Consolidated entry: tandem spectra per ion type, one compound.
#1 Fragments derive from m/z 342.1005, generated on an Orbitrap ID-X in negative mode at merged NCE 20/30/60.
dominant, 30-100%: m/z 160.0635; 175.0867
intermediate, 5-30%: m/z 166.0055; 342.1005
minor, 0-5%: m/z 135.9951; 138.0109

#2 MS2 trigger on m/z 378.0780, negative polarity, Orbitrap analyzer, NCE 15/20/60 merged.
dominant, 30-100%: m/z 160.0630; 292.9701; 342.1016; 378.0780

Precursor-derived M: 343.1078 from 342.1005 as [M-H]-, 343.1086 from 378.0780 as [M+Cl]-.
1. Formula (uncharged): C18H18ClN3O2
2. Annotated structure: CN1C(=O)CCc2cc(NC(=O)NCc3ccc(Cl)cc3)ccc21
